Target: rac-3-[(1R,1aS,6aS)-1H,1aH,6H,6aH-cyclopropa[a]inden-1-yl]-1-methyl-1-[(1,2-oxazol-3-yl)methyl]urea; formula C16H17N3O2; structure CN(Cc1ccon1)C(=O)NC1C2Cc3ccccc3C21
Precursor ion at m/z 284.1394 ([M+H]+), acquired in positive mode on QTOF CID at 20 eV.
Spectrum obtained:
<peaks>
Ion at 82.0299, int. 12
Ion at 111.0562, int. 2
Ion at 113.0719, int. 68
Ion at 129.0710, int. 8
Ion at 139.0515, int. 100
Ion at 241.1343, int. 2
Ion at 284.1400, int. 2
</peaks>
